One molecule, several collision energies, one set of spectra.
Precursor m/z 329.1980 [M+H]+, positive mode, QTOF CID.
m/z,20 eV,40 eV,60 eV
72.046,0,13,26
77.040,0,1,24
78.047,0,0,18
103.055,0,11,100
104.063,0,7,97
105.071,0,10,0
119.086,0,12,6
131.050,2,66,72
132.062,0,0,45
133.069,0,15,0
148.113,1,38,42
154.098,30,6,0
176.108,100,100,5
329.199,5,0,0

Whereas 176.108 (C11H14NO+) is the most intense fragment under gentle conditions, 103.055 (C8H7+) prevails under harsh ones.
Question: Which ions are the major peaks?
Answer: 176.108 C11H14NO+; 154.098 C7H12N3O+; 148.113 C10H14N+; 131.050 C9H7O+; 105.071 C8H9+; 104.063 C8H8+; 103.055 C8H7+; 78.047 C6H6+
Question: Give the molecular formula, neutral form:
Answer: C18H24N4O2
Question: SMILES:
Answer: CC(NC1CC(O)C1n1cccn1)c1ccc(C(=O)N(C)C)cc1
